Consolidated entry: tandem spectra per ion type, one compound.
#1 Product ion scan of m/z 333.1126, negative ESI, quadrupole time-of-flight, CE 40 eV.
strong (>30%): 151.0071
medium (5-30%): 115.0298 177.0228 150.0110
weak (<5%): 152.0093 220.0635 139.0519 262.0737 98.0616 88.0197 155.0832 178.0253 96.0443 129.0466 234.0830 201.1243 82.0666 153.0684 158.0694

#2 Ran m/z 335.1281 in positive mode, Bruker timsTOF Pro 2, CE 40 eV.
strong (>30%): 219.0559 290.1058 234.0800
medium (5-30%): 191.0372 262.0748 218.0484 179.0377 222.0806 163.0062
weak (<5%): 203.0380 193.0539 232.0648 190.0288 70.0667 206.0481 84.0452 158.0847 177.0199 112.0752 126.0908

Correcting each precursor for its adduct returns 334.1199 from 333.1126 as [M-H]-; 334.1208 from 335.1281 as [M+H]+.
Question: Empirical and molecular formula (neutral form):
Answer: C16H19ClN4O2
Question: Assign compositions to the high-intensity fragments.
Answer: from the [M-H]- precursor, 220.0635 C11H11ClN3-, 177.0228 C9H6ClN2-, 151.0071 C7H4ClN2-, 150.0110 C8H5ClN-, 115.0298 C7H3N2-
Question: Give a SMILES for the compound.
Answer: N#Cc1ccc(N2CCN(C3(C(N)=O)CCOC3)CC2)cc1Cl
